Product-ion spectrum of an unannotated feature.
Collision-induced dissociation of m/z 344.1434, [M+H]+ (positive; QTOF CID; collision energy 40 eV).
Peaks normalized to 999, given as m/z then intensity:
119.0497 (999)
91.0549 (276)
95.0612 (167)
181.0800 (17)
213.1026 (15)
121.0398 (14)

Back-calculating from [M+H]+, 344.1434 - 1.0073 yields a neutral mass of 343.1361 Da.
Formula: C18H21N3O2S, +2.0 ppm, RDBE 10 (one of 60 candidates at 10 ppm).
Observed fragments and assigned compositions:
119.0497 C8H7O+, loss of C10H15N3OS
95.0612 C5H7N2+, loss of C13H15NO2S
91.0549 C7H7+, loss of C11H15N3O2S
Interpreted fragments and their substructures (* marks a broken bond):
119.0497 *C(=O)c1cccc(C)c1
95.0612 *Nc1cccnc1
91.0549 *c1cccc(C)c1
We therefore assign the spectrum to CSCCC(NC(=O)c1cccc(C)c1)C(=O)Nc1cccnc1, a compound of formula C18H21N3O2S.
